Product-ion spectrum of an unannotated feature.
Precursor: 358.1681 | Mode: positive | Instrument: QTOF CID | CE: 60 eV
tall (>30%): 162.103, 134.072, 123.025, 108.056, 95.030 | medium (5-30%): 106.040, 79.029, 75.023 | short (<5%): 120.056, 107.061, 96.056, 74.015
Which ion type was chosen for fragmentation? [M+H]+. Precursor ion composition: C18H21FN5O2+. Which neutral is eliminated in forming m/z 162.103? C9H9FN2O2. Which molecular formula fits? C18H20FN5O2. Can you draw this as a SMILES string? O=C(CNC(=O)c1ccc(F)cc1)NC1CCCN(c2ncccn2)C1.
